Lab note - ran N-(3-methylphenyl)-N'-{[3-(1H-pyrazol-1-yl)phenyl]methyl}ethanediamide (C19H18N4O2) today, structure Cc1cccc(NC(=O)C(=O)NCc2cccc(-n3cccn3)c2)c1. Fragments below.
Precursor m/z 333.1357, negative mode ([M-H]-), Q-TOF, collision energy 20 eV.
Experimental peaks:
106.0666:100[C7H8N-] 333.1356:75[C19H17N4O2-] 262.1348:30 198.0676:19[C11H8N3O-] 170.0722:9[C10H8N3-] 145.0777:5[C9H9N2-] 143.0611:5[C9H7N2-]
Collision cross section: 186.3
